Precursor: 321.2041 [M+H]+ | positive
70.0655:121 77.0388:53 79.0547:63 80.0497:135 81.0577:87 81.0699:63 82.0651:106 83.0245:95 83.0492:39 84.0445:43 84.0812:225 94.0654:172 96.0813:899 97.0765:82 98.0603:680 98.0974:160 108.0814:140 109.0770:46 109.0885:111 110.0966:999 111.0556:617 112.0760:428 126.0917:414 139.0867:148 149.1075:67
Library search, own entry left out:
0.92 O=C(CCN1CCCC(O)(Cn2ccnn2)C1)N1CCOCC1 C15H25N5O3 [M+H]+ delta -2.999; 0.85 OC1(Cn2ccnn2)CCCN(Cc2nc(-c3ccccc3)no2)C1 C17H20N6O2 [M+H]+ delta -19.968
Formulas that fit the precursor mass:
C15H24N6O2 (+2.3 ppm), C10H24F4N6O (+6.4 ppm), C12H28N6O2S (-8.2 ppm); 22 CHNOPSFCl formulas within 10 ppm
Based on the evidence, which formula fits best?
C15H24N6O2
Give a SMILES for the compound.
CN(CCC#N)C(=O)CCN1CCCC(O)(Cn2ccnn2)C1
MS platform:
Bruker timsTOF Pro 2
Which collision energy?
60 eV
CCS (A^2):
167.3
